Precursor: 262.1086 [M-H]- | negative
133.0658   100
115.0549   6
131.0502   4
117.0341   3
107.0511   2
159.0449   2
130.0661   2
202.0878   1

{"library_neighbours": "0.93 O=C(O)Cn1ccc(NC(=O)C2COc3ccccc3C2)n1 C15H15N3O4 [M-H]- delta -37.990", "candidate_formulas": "C14H17NO4 (+0.5 ppm), C7H17N7O2S (-2.2 ppm), C15H13N5 (-4.6 ppm), C12H14FN5O (-9.0 ppm); 15 CHNOPSFCl formulas within 10 ppm", "formula": "C14H17NO4", "fragments": "133.0658 C9H9O-; 131.0502 C9H7O-; 115.0549 C9H7-", "smiles": "c1cccc2c1CCC(C(=O)NC1COCC1O)O2", "name": "rac-N-[(3R,4S)-4-hydroxyoxolan-3-yl]-3,4-dihydro-2H-1-benzopyran-2-carboxamide", "instrument": "Bruker timsTOF Pro 2", "collision_energy": "40 eV", "ccs": "161.4"}
